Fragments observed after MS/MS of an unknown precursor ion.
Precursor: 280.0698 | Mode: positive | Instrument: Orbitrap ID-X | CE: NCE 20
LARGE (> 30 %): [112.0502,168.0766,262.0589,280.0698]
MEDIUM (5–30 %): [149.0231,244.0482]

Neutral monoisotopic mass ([M+H]+): 280.0698 - 1.0073 = 279.0625 Da
How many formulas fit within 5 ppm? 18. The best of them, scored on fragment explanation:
C9H14ClN3O5 +1.2 ppm, 91%
C8H14N3O6P +1.8 ppm, 96%
C10H9F4N3O2 -2.0 ppm, 91%
Consensus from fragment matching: C8H14N3O6P (+1.8 ppm error, RDBE 4).
Which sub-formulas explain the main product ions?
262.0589 C8H13N3O5P+, loss of water (H2O)
244.0482 C8H11N3O4P+, loss of two waters (H4O2)
168.0766 C7H10N3O2+, loss of CH5O4P
112.0502 C4H6N3O+, loss of C4H9O5P
Assign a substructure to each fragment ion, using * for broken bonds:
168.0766 *C(CO)Cn1ccc(N)nc1=O
112.0502 *n1ccc(N)nc1=O
These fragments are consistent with Cidofovir, C8H14N3O6P (Nc1ccn(CC(CO)OCP(=O)(O)O)c(=O)n1).
Any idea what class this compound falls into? Pyrimidines and pyrimidine derivatives
